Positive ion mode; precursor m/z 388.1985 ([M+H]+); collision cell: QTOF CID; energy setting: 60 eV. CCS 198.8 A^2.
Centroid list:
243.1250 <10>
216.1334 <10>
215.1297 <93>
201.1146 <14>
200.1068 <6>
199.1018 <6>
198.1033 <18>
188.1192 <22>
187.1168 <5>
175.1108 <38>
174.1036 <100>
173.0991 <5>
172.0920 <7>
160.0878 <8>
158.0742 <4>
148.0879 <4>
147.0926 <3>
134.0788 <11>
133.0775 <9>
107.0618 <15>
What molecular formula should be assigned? C19H25N5O4
What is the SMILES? Cc1cc(C)nc(-n2nc(C)c(CC(=O)N3CCOC(CC(=O)O)C3)c2C)n1
